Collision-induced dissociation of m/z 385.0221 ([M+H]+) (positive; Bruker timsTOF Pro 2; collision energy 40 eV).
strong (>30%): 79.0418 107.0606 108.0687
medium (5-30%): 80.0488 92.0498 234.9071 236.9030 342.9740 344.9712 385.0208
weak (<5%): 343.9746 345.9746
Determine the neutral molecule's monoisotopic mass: 384.0143. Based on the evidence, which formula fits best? C15H17BrN2O3S. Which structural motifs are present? sulfonamide, benzene ring, pyridine, aryl bromide. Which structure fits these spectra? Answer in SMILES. CCCOc1cc(S(=O)(=O)NCc2cccnc2)ccc1Br.
